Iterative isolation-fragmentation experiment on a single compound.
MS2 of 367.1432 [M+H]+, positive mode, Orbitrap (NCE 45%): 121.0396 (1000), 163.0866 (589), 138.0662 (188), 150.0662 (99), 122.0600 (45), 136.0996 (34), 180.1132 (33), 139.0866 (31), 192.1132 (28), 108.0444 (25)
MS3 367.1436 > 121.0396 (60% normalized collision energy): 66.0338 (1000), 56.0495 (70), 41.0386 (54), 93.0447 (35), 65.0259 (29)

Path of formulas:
C16H23N4O4S+ -(C10H18N2O3S)-> C6H5N2O+
Question: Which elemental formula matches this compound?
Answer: C16H22N4O4S
Question: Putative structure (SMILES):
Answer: CC(C)Nc1ccc(C(=O)N2CC3(C2)C(C(N)=O)CCS3(=O)=O)cn1
